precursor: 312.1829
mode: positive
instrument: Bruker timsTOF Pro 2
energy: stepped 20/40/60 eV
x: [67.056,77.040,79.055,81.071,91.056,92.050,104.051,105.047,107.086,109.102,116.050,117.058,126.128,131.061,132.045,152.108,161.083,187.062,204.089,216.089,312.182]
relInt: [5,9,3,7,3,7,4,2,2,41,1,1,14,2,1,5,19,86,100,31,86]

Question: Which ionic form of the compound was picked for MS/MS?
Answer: [M+H]+
Question: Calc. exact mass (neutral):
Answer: 311.1746
Question: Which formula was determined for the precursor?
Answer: C17H22N5O+
Question: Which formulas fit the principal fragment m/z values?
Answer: 216.089 C10H10N5O+; 204.089 C9H10N5O+; 187.062 C9H7N4O+; 161.083 C8H9N4+; 126.128 C8H16N+; 109.102 C8H13+; 81.071 C6H9+; 77.040 C6H5+
Question: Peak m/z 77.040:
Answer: C6H5+
Question: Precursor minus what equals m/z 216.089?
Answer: C7H12
Question: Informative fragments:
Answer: 77.040 = phenyl
Question: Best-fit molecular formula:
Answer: C17H21N5O
Question: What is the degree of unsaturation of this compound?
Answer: 10
Question: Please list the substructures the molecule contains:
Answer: urea; benzene ring
Question: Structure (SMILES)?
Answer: O=C(Nc1cnn(-c2ccccc2)n1)N1CCC1C1CCCC1
Question: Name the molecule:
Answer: 2-cyclopentyl-N-(2-phenyl-2H-1,2,3-triazol-4-yl)azetidine-1-carboxamide
